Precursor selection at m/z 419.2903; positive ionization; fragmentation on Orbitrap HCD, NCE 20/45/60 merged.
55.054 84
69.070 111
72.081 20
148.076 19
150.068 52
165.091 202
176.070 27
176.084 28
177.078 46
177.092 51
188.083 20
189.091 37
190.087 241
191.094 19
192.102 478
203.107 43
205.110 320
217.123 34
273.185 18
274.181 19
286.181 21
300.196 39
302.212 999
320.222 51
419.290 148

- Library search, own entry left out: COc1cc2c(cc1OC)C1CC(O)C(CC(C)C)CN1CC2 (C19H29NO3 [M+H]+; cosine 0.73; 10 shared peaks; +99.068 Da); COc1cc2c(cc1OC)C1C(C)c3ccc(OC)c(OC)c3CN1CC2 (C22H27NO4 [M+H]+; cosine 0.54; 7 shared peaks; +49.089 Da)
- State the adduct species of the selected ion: [M+H]+
- Formulas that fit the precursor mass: C24H38N2O4 (-0.3 ppm), C25H39FN2S (+2.9 ppm), C23H43ClO4 (-4.7 ppm); 19 CHNOPSFCl formulas within 5 ppm
- Which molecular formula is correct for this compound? C24H38N2O4
- Which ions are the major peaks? 302.212 C19H28NO2+, 205.110 C12H15NO2+, 192.102 C11H14NO2+
- To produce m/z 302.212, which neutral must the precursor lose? C5H11NO2
- Tentative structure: c12cc(OC)c(OC)cc1CCN1CC(CC(C)C)C(OC(=O)C(N)C(C)C)CC21
- Name: Valbenazine
